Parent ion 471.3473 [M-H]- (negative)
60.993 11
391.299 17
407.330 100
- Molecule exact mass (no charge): 472.3553
- Best-fit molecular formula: C30H48O4
- Which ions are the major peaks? 407.330 C29H43O-
- Compound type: Prenol lipids / Triterpenoids
- What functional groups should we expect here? carboxylic acid; alcohol
- Proper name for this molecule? Echinocystic acid
- SMILES: CC1(C)CCC2(C(=O)O)C(O)CC3(C)C(=CCC4C5(C)CCC(O)C(C)(C)C5CCC43C)C2C1
- Where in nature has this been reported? Eclipta prostrata, Eclipta alba, Adenanthera pavonina, Gleditsia triacanthos and others
- Which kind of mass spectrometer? Orbitrap ID-X
- CE: NCE 60
